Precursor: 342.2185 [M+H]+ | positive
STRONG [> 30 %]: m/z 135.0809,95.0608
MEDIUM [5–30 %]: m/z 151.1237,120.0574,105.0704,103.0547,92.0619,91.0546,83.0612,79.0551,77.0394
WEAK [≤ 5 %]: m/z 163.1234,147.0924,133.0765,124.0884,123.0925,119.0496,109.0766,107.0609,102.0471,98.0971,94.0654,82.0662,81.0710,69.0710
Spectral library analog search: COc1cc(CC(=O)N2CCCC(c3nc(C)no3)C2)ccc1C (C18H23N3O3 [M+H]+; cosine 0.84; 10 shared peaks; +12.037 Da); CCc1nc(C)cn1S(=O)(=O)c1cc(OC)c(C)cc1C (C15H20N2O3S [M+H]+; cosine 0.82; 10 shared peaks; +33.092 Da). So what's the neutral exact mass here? 341.2103. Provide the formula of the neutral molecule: C20H27N3O2. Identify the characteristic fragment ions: 91.0546 = benzyl/tropylium, 77.0394 = phenyl. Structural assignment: COc1cc(CC(=O)N2CC(c3cnn(C)c3)C(C)(C)C2)ccc1C. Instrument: Bruker timsTOF Pro 2. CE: 60 eV. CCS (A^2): 191.8.
